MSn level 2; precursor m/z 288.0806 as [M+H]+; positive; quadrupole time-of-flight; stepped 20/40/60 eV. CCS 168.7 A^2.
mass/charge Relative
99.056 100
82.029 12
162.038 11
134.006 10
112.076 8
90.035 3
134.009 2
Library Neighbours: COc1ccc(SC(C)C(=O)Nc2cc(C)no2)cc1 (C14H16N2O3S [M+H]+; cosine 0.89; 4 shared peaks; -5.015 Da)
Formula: C14H13N3O2S
Rdbe: 10
Smiles: Cc1cc(NC(=O)C(C)Sc2ccc(C#N)cc2)on1
